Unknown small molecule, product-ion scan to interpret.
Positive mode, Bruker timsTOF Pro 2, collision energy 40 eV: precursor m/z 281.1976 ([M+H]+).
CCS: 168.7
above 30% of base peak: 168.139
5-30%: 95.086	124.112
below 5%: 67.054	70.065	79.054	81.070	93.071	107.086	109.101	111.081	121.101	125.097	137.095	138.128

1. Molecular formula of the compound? C14H24N4O2
2. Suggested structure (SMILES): CC1N(Cc2nc(N(C)C)no2)CCC12CCOCC2
